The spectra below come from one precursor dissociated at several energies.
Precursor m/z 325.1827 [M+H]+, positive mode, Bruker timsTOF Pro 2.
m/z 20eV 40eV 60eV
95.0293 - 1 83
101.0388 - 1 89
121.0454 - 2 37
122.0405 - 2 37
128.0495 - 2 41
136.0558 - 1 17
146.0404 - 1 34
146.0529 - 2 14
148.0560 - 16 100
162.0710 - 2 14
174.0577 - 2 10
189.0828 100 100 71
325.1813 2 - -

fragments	189.0828 C11H10FN2+; 174.0577 C10H7FN2+; 146.0404 C9H5FN+; 101.0388 C8H5+; 95.0293 C6H4F+
formula	C19H21FN4
smiles	Cc1nn(-c2cccc(F)c2)cc1CNC(C)Cc1ccncc1
